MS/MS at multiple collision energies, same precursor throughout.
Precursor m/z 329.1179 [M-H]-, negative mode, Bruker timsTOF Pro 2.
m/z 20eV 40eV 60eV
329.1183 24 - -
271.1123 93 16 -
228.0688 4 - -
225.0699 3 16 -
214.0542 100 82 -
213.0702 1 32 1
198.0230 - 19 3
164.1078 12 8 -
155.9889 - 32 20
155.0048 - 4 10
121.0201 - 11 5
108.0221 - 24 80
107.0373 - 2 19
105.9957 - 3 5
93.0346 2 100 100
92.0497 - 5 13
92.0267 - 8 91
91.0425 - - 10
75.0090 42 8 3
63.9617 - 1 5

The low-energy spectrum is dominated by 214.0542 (C9H12NO3S-), the high-energy spectrum by 93.0346 (C6H5O-).
Peak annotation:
271.1123 C12H19N2O3S-; 225.0699 C10H13N2O2S-; 214.0542 C9H12NO3S-; 213.0702 C9H13N2O2S-; 198.0230 C8H8NO3S-; 164.1078 C10H14NO-; 155.9889 C6H4O3S-; 121.0201 C3H7NO2S-
Anyone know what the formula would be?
C14H22N2O5S
Compound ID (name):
N-(3-hydroxypropyl)-2-{4-[(propan-2-yl)sulfamoyl]phenoxy}acetamide
What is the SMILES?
CC(C)NS(=O)(=O)c1ccc(OCC(=O)NCCCO)cc1
